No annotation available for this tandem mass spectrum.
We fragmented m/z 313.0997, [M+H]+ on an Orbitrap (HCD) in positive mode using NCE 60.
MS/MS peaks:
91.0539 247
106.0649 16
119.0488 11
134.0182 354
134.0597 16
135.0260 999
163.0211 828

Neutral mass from [M+H]+: 313.0997 - 1.0073 = 312.0924 Da.
formula_candidates=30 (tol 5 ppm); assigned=C17H16N2O2S; error=-2.6 ppm; rdbe=11
Diagnostic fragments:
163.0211 C9H7OS+, loss of C8H10N2O
135.0260 C8H7S+, loss of C9H10N2O2
134.0182 C8H6S+, loss of C9H11N2O2
91.0539 C7H7+, loss of C10H10N2O2S
Fragmentation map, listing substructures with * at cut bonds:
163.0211 *Cc1cc(-c2ccoc2)cs1
91.0539 *c1ccccc1C
Output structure Cc1ccccc1NC(=O)NCc1cc(-c2ccoc2)cs1, formula C17H16N2O2S.
